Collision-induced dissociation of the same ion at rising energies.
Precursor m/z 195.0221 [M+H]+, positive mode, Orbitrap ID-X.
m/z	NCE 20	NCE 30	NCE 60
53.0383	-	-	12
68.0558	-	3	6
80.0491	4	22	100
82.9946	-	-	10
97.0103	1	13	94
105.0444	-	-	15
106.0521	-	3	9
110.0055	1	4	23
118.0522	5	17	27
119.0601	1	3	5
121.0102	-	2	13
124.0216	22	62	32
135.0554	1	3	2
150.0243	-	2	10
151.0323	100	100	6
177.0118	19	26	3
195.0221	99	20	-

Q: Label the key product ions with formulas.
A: 177.0118 C8H5N2OS+, 151.0323 C7H7N2S+, 150.0243 C7H6N2S+
Q: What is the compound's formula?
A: C8H6N2O2S
Q: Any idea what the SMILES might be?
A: O=C(O)c1ccc(-c2ccn[nH]2)s1
